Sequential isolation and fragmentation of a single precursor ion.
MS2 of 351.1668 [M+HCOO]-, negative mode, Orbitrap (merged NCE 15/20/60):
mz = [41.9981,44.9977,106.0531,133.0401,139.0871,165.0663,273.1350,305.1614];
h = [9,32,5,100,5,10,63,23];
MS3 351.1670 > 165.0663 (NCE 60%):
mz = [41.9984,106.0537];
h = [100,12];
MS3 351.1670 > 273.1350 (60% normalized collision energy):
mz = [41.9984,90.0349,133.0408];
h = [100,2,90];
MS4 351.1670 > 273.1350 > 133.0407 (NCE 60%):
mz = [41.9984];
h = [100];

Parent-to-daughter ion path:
C16H23N4O5- -(C8H14N2O3)-> C8H9N2O2-
C16H23N4O5- -(C2H6O3)-> C14H17N4O2- -(C7H12N2O)-> C7H5N2O-
Formula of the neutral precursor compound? C15H22N4O3. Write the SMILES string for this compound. C(=O)(NCC1(NC)CCC1)Nc1cccc(NC(=O)OC)c1.
